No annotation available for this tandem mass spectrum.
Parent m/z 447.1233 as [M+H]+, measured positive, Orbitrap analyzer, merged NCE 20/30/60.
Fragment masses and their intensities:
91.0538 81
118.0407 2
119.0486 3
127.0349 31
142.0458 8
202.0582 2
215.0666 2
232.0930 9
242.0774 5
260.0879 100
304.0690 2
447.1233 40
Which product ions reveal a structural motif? 91.0538 = benzyl/tropylium. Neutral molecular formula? C22H15F5N4O. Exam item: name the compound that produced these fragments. N-[(2,4-DIFLUOROPHENYL)METHYL]-4-{[2-(TRIFLUOROMETHYL)-3H-IMIDAZO[4,5-B]PYRIDIN-3-YL]METHYL}BENZAMIDE. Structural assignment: O=C(NCc1ccc(F)cc1F)c1ccc(Cn2c(C(F)(F)F)nc3cccnc32)cc1.
